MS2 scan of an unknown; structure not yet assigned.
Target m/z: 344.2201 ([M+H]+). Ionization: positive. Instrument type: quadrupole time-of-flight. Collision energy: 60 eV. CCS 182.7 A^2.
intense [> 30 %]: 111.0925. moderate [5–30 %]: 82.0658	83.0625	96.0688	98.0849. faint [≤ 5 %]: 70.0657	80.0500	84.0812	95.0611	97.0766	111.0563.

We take [M+H]+, so the intact neutral weighs 344.2201 - 1.0073 = 343.2128 Da.
23 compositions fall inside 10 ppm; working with C17H25N7O (+2.2 ppm; RDBE 9).
What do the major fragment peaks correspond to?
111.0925 C6H11N2+, loss of C11H15N5O
98.0849 C5H10N2+, loss of C12H16N5O
97.0766 C5H9N2+, loss of C12H17N5O
96.0688 C5H8N2+, loss of C12H18N5O
82.0658 C5H8N+, loss of C12H18N6O
The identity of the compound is Cc1nnc(CN2CCN(C)C(c3nc(C4CC4)no3)C2)n1C1CC1, formula C17H25N7O.
